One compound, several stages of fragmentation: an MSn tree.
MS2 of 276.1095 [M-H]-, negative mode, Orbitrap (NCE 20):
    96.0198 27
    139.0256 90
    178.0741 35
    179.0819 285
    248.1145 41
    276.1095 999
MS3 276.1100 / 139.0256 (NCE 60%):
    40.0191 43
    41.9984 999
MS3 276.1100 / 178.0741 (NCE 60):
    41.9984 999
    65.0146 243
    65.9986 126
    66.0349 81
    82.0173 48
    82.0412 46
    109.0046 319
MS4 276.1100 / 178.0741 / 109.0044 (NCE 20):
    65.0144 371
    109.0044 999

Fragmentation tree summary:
C12H14N5O3-, minus C8H11NO gives C4H3N4O2-
C12H14N5O3-, minus C5H6O2 gives C7H8N5O-
{"formula": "C12H15N5O3", "smiles": "O=C(NCc1nc(=O)[nH][nH]1)c1coc(C2CCCC2)n1", "name": "2-cyclopentyl-N-[(5-oxo-4,5-dihydro-1H-1,2,4-triazol-3-yl)methyl]-1,3-oxazole-4-carboxamide"}
